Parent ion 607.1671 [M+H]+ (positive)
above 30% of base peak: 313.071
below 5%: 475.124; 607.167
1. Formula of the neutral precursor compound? C28H30O15
2. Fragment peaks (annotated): 313.071 C17H13O6+
3. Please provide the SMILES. COc1cc2c(=O)c(-c3ccc4c(c3)OCO4)coc2cc1OC1OC(COC2OCC(O)(CO)C2O)C(O)C(O)C1O
4. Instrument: Orbitrap ID-X
5. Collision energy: NCE 15%
